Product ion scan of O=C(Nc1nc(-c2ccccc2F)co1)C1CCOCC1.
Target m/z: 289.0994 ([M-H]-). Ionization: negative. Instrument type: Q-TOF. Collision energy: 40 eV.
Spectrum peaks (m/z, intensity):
intense [>30%]: 157.0404 [C9H5N2O-], 177.0468 [C9H6FN2O-]
moderate [5-30%]: 95.0301 [C6H4F-], 134.0410 [C8H5FN-], 149.0522 [C8H6FN2-], 153.0664 [C7H9N2O2-], 156.0328 [C9H4N2O-], 176.0386 [C9H5FN2O-]
